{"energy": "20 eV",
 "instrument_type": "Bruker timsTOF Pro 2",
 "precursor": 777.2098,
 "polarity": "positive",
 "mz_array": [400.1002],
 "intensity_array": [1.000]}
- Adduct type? [2M+Na]+
- Which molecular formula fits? C17H14F3N5O2
